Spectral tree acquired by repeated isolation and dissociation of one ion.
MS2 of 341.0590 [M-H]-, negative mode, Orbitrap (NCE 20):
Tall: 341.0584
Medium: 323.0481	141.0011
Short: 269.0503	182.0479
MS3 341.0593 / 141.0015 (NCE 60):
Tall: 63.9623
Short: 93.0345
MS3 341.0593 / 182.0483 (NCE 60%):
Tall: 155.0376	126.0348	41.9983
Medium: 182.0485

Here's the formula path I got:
C17H13N2O4S-, minus C11H8N2O2 gives C6H5O2S-
MolecularFormula:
C17H14N2O4S
What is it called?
oxamflatin
Structure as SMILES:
O=C(C=CC#Cc1cccc(NS(=O)(=O)c2ccccc2)c1)NO
